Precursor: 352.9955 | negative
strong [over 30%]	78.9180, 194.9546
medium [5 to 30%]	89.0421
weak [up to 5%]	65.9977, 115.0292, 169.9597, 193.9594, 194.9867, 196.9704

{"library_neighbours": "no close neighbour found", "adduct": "[M-H]-", "neutral_mass": "354.0038", "formula": "C14H15BrN2O2S", "precursor_ion": "C14H14BrN2O2S-", "fragments": "89.0421 C4H9S-; 78.9180 Br-", "smiles": "CC(C)CSc1nc(O)cc(=O)n1-c1ccc(Br)cc1", "instrument": "Orbitrap ID-X", "collision_energy": "60% (normalized)"}
